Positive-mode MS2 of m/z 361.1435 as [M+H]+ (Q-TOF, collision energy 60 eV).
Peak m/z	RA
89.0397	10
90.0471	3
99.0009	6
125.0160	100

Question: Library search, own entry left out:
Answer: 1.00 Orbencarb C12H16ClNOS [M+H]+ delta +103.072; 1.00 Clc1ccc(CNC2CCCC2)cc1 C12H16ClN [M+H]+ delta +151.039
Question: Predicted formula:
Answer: C18H21ClN4O2
Question: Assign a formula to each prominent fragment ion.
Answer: 125.0160 C7H6Cl+, 90.0471 C7H6+, 89.0397 C7H5+
Question: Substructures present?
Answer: amide; tertiary amine; benzene ring; piperidine; aryl chloride
Question: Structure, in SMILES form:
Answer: N1(Cc2ccc(Cl)cc2)CCC(NC(=O)c2ccc(=O)n(C)n2)CC1
